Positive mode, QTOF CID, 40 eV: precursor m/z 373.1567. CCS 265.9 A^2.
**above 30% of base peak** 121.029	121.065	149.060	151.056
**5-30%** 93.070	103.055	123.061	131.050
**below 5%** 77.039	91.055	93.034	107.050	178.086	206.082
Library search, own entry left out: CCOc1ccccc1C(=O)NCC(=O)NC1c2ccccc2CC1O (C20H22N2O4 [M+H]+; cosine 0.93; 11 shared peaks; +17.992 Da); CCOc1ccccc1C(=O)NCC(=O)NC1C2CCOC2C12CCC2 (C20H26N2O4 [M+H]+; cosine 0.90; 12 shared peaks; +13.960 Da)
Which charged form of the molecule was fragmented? [M+H]+
Formula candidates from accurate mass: C17H22F2N2O5 (-0.7 ppm), C20H21FN2O4 (+2.4 ppm), C16H20N8OS (+3.6 ppm), C12H25FN4O6S (+4.1 ppm); 96 CHNOPSFCl formulas within 10 ppm
Chemical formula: C20H21FN2O4
Which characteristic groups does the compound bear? amide; benzene ring; aryl fluoride
Annotation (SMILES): CCOc1ccccc1C(=O)NCC(=O)NC1CCOc2c(F)cccc21
